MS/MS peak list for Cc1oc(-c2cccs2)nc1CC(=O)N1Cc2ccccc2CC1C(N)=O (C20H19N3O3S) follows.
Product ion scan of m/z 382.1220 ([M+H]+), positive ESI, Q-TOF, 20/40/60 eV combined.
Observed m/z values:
- Abundant [30-100%]: 130.066 [C9H8N+] / 132.082 [C9H10N+] / 178.033 [C9H8NOS+] / 337.101 [C19H17N2O2S+]
- Less abundant [5-30%]: 110.007 / 110.991 / 158.061 [C10H8NO+] / 206.028 [C10H8NO2S+] / 339.100 / 365.096 [C20H17N2O3S+]
- Low abundance [0-5%]: 115.055 [C9H7+] / 117.058 [C8H7N+] / 180.030 / 382.122 [C20H20N3O3S+]
Ion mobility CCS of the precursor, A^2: 181.5
